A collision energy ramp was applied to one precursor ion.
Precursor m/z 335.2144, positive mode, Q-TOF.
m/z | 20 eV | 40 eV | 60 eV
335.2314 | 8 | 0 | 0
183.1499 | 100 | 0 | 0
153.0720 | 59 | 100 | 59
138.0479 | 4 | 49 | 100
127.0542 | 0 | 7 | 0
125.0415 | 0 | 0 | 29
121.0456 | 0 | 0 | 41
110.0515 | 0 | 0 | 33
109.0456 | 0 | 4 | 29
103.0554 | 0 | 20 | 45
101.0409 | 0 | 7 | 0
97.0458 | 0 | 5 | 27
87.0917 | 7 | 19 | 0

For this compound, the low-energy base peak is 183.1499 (C10H19N2O+) and the high-energy base peak is 138.0479 (C8H7FO+).
1. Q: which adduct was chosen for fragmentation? [M+H]+
2. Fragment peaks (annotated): 183.1499 C10H19N2O+; 153.0720 C9H10FO+; 138.0479 C8H7FO+; 125.0415 C7H6FO+; 121.0456 C8H6F+; 110.0515 C7H7F+; 109.0456 C7H6F+; 97.0458 C6H6F+
3. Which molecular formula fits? C19H27FN2O2
4. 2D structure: c1(OC)cc(C(C)NC2CCN(C(=O)C3CCCC3)C2)ccc1F
